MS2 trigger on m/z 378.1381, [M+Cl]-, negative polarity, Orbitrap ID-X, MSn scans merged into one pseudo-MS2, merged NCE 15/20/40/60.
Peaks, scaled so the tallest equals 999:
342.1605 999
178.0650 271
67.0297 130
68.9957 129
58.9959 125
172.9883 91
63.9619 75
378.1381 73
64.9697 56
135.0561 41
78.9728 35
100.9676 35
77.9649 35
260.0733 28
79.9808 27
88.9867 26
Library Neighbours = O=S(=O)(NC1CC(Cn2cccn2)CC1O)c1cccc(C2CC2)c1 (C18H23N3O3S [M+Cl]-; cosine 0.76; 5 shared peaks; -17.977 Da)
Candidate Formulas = C14H22F5N3O (+1.2 ppm), C14H25N5O3S (+2.6 ppm), C13H30ClN3O3S (-2.7 ppm); 23 CHNOPSFCl formulas within 5 ppm
Formula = C14H25N5O3S
Neutral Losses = ClH (hydrogen chloride) to 342.1605
Smiles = CN1CCN(S(=O)(=O)NC2CC(Cn3cccn3)CC2O)CC1
